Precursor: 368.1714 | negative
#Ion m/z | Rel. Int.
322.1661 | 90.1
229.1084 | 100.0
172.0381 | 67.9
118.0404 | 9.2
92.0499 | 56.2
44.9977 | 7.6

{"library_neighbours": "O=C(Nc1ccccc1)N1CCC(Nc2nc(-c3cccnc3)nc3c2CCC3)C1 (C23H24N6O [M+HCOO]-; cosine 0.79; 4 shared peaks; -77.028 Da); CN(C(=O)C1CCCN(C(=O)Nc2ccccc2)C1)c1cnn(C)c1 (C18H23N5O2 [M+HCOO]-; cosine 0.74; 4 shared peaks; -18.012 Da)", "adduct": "[M+HCOO]-", "neutral_mass": "323.1746", "candidate_formulas": "C15H27F2NO2S (+0.4 ppm), C10H25N7O3S (-2.4 ppm), C18H21N5O (-4.4 ppm), C10H22FN7O4 (+4.5 ppm); 12 CHNOPSFCl formulas within 5 ppm", "formula": "C18H21N5O", "neutral_losses": "CH2O2 (formic acid from the adduct) to 322.1661", "smiles": "CC(C)CC(NC(=O)Nc1ccccc1)c1nnc2ccccn12", "instrument": "Orbitrap ID-X", "collision_energy": "merged NCE 15/20/60"}
